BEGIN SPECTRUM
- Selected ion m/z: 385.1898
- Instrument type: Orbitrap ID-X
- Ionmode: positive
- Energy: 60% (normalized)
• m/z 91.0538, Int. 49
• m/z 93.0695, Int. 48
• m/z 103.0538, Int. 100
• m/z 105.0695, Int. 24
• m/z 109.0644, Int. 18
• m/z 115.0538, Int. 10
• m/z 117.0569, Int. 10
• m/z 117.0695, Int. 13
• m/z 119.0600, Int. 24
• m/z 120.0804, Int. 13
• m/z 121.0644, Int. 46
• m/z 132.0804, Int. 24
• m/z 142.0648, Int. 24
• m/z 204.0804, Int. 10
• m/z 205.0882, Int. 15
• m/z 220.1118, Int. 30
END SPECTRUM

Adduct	[M+H]+
Neutral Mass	384.1838
Formula	C25H24N2O2
Fragments	220.1118 C16H14N+; 121.0644 C8H9O+; 103.0538 C8H7+; 93.0695 C7H9+; 91.0538 C7H7+
Rdbe	15
Smiles	c1ccccc1C(CNC(=O)COc1ccc(C)cc1)c1c[nH]c2ccccc12
